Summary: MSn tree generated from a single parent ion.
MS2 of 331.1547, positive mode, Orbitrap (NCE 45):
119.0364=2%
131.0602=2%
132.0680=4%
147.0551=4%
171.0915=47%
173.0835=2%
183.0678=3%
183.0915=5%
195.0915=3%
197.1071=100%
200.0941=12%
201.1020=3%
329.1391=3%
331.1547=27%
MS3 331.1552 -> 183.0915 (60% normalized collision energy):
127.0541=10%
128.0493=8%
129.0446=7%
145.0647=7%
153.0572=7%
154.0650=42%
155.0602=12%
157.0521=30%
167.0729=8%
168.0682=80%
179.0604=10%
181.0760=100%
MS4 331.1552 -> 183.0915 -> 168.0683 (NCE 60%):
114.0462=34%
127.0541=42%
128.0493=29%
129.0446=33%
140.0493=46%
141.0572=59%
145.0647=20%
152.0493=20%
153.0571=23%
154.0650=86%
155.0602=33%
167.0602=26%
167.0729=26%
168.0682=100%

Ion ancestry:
C20H19N4O+ -(C8H8N2O)-> C12H11N2+ -(CH3)-> C11H8N2+
Q: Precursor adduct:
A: [M+H]+
Q: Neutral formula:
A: C20H18N4O
Q: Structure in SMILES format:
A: c1cnc2nc(C3CCN(c4nccc5occc45)CC3)ccc2c1
